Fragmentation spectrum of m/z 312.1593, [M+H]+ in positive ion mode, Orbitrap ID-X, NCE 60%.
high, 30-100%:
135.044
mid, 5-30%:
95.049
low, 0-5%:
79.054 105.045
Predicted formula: C19H21NO3
Precursor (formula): C19H22NO3+
Peak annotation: 135.044 C8H7O2+; 95.049 C6H7O+; 79.054 C6H7+
Present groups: amide, methoxy, benzene ring, pyrrolidine
Deduced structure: COc1ccc(C2CCN(C(=O)c3ccccc3OC)C2)cc1
